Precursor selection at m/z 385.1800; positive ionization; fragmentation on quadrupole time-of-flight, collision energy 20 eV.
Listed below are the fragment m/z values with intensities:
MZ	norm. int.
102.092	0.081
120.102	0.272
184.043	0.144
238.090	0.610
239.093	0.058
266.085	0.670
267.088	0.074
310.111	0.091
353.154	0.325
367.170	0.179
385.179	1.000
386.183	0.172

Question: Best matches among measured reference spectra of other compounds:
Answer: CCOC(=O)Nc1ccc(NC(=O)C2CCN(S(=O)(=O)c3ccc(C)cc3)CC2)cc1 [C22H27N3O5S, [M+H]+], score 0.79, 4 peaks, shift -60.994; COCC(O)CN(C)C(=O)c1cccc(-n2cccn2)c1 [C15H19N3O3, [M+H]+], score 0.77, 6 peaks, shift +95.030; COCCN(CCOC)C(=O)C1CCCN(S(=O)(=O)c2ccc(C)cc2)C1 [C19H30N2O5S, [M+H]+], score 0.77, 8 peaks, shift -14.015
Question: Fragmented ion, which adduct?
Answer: [M+H]+
Question: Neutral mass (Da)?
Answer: 384.1719
Question: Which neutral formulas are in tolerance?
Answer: C18H28N2O5S (+2.2 ppm), C22H28N2S2 (+8.7 ppm), C12H26F2N8S2 (+9.7 ppm); 87 CHNOPSFCl formulas within 10 ppm
Question: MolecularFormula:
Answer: C18H28N2O5S
Question: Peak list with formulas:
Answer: 367.170 C18H27N2O4S+; 353.154 C17H25N2O4S+; 310.111 C15H20NO4S+; 266.085 C13H16NO3S+; 238.090 C12H16NO2S+; 184.043 C8H10NO2S+; 120.102 C5H14NO2+; 102.092 C5H12NO+
Question: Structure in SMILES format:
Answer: COCCN(CCO)C(=O)C1CCN(S(=O)(=O)c2ccc(C)cc2)CC1
Question: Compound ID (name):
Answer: N-(2-hydroxyethyl)-N-(2-methoxyethyl)-1-(4-methylbenzenesulfonyl)piperidine-4-carboxamide
